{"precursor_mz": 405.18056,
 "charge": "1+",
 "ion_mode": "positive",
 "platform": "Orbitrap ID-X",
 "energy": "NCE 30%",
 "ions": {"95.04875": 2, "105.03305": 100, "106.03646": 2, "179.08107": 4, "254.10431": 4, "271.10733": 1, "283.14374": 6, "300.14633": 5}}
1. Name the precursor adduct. [M+H]+
2. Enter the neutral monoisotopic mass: 404.1736
3. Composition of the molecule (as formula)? C24H24N2O4
4. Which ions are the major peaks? 300.14633 C17H20N2O3+, 283.14374 C17H19N2O2+, 254.10431 C15H14N2O2+, 105.03305 C7H5O+
5. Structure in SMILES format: c1ccccc1C(=O)Nc1cc(OCC)c(NC(=O)c2ccccc2)cc1OCC
